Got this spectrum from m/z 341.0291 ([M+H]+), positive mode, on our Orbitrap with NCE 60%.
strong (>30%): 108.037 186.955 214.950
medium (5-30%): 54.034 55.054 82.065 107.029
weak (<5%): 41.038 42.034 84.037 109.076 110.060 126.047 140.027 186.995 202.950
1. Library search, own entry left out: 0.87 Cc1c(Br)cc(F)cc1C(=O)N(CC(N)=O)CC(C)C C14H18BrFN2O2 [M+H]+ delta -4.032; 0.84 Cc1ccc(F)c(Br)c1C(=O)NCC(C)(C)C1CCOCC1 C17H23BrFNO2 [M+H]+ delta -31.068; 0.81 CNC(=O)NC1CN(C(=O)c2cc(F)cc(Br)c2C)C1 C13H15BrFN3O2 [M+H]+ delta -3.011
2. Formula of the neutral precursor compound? C14H14BrFN2O2
3. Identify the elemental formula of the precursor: C14H15BrFN2O2+
4. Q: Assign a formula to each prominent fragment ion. 214.950 C8H5BrFO+; 186.955 C7H5BrF+; 108.037 C7H5F+; 82.065 C5H8N+; 54.034 C3H4N+
5. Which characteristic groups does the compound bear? amide; benzene ring; aryl fluoride; aryl bromide
6. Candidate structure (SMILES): Brc1cc(F)cc(C(=O)NCc2coc(CC)n2)c1C
